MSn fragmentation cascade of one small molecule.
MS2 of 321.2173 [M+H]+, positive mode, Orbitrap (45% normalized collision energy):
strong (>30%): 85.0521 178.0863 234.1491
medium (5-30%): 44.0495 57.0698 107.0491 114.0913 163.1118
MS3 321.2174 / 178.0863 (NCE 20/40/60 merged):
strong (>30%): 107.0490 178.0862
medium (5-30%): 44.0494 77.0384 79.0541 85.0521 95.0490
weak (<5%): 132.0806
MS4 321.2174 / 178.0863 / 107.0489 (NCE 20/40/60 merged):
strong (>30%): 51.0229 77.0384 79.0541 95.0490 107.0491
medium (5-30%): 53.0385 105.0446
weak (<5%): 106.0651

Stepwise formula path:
C18H29N2O3+, minus C8H17NO gives C10H12NO2+, minus C3H5NO gives C7H7O+
1. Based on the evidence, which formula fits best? C18H28N2O3
2. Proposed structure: CC(C)(C)c1ccc(OCC(=O)NCCN2CCOCC2)cc1
